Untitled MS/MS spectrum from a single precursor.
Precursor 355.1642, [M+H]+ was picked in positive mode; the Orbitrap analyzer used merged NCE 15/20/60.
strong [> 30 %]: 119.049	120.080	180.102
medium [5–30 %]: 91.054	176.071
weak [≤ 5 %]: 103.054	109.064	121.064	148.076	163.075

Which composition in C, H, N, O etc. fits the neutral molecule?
C20H22N2O4
Putative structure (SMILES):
COC(=O)C(Cc1ccccc1)NC(=O)CNC(=O)c1ccc(C)cc1
